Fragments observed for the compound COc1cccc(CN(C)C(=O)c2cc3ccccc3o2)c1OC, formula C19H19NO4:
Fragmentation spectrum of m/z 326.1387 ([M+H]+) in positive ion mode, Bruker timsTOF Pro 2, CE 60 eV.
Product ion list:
65.0388: 50; 77.0388: 95 (C6H5+); 78.0461: 52 (C6H6+); 89.0389: 56 (C7H5+); 91.0548: 622 (C7H7+); 103.0547: 40 (C8H7+); 105.0341: 32 (C7H5O+); 106.0415: 28 (C7H6O+); 131.0498: 63 (C9H7O+); 135.0448: 999 (C8H7O2+); 136.0525: 814 (C8H8O2+); 145.0288: 77 (C9H5O2+); 159.0452: 53 (C10H7O2+); 181.0657: 29; 221.0597: 38; 237.0553: 28
CCS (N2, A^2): 176.1
